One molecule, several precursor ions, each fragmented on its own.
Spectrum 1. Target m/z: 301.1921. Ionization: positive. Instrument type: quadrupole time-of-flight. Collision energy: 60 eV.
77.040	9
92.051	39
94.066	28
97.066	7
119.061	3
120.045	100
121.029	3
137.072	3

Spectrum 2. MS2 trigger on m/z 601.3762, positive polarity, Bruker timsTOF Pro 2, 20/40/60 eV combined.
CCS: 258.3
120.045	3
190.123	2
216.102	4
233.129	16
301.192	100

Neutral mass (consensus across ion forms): 300.1848 from 301.1921 as [M+H]+; 300.1845 from 601.3762 as [2M+H]+
What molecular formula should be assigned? C18H24N2O2. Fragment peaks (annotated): from the [M+H]+ precursor, 120.045 C7H6NO+; 97.066 C6H9O+; 94.066 C6H8N+; 92.051 C6H6N+; 77.040 C6H5+. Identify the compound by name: N-cyclopentyl-4-[(1S)-2,2-dimethylcyclopropaneamido]benzamide. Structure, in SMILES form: CC1(C)CC1C(=O)Nc1ccc(C(=O)NC2CCCC2)cc1.
